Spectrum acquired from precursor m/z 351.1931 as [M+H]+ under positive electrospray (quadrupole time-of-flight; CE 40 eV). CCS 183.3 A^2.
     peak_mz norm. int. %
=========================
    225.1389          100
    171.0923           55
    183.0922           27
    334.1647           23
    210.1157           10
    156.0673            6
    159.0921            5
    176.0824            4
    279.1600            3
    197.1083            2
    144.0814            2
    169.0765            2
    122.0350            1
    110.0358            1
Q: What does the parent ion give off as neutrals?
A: H3N (ammonia) to 334.1647
Q: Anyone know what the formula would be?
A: C19H22N6O
Q: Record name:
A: 5-amino-1-[1-(6-methylquinolin-4-yl)piperidin-4-yl]-1H-imidazole-4-carboxamide
Q: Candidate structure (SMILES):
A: Cc1ccc2nccc(N3CCC(n4cnc(C(N)=O)c4N)CC3)c2c1
